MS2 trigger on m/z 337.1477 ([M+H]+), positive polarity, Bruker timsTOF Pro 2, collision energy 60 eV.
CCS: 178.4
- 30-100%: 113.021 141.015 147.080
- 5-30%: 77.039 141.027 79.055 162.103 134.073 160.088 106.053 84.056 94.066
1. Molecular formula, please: C16H18F2N4O2
2. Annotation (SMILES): Cc1nnc(C2CC(O)C(CNC(=O)c3ccc(F)c(F)c3)C2)[nH]1
